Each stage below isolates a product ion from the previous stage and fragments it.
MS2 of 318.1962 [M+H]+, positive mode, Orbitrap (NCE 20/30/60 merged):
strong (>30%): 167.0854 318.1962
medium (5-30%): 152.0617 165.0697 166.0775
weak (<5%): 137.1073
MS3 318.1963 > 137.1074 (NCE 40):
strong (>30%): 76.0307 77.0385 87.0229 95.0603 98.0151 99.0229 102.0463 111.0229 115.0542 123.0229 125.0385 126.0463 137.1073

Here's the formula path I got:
C21H24N3+ -(C13H11N)-> C8H13N2+
1. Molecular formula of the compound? C21H23N3
2. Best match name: 1-{[1-(diphenylmethyl)azetidin-3-yl]methyl}-4-methyl-1H-pyrazole
3. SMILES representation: Cc1cnn(CC2CN(C(c3ccccc3)c3ccccc3)C2)c1
